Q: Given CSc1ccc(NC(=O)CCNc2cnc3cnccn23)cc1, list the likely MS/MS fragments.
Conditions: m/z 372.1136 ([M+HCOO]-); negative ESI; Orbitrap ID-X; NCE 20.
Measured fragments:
- +++ (over 30%): 138.0386 [C7H8NS-] 326.1083 [C16H16N5OS-]
- ++ (5 to 30%): 180.0492 [C9H10NOS-]
